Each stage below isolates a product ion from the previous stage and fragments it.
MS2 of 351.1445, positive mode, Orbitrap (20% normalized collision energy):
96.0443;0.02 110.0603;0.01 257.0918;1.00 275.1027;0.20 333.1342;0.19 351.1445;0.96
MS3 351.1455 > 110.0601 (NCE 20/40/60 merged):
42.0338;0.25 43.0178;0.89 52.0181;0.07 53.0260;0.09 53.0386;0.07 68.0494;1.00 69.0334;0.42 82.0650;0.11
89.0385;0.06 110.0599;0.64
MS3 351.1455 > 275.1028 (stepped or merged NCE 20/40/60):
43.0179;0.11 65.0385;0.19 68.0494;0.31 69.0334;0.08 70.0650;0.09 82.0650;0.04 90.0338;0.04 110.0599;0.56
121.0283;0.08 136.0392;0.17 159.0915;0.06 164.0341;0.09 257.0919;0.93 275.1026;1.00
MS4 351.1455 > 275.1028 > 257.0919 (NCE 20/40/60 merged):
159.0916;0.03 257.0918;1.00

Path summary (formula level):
C19H19N4O3+ -(C13H11N3O2)-> C6H8NO+
- State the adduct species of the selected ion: [M+H]+
- Candidate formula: C19H18N4O3
- Structure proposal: Cc1onc(C)c1CC(=O)Nc1cccc(C(=O)Nc2ccccn2)c1
